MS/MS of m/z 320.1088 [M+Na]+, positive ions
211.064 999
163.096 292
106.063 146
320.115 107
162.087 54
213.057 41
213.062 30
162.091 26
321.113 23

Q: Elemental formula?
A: C15H20FNO2S
Q: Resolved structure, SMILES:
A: CC(C(=O)NC1CCCC1)S(=O)Cc1ccccc1F
Q: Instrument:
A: Bruker timsTOF Pro 2
Q: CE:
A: stepped 20/40/60 eV
Q: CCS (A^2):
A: 175.8
